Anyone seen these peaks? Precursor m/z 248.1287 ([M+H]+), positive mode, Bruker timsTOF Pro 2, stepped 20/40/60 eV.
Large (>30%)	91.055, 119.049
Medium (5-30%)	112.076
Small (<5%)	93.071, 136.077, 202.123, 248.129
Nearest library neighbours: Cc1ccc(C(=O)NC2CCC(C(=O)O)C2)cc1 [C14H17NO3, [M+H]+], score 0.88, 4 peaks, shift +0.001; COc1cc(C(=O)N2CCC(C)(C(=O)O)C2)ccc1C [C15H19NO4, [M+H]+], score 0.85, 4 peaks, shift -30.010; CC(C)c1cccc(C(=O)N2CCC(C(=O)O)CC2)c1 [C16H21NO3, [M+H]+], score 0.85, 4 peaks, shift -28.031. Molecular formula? C14H17NO3. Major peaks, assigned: 119.049 C8H7O+, 112.076 C6H10NO+, 91.055 C7H7+. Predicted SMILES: Cc1cccc(C(=O)NC2CCC(C(=O)O)C2)c1. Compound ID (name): 3-(3-methylbenzamido)cyclopentane-1-carboxylic acid.
